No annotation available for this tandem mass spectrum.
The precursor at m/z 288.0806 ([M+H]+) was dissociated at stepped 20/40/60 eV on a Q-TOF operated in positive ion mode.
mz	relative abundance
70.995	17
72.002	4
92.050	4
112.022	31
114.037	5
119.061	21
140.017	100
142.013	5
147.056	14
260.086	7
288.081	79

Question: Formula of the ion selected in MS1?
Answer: C14H14N3O2S+
Question: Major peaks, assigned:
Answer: 140.017 C6H6NOS+; 119.061 C7H7N2+; 112.022 C5H6NS+
Question: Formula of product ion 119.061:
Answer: C7H7N2+
Question: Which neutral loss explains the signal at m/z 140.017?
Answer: C8H8N2O
Question: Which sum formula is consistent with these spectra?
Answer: C14H13N3O2S
Question: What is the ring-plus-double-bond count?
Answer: 10
Question: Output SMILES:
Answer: Cc1nc(C)c(C(=O)N2CC(=O)Nc3ccccc32)s1
